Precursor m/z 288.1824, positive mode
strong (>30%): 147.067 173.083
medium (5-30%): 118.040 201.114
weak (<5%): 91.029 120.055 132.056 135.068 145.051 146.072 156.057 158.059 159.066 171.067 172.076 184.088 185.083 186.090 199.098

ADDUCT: [M+H]+
NEUTRAL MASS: 287.1746
FORMULA: C15H21N5O
SMILES: N#Cc1ccc(N2CCC(N3CCC(O)C3)CC2)nc1N
INSTRUMENT: Bruker timsTOF Pro 2
COLLISION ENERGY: 40 eV
CCS: 167.5
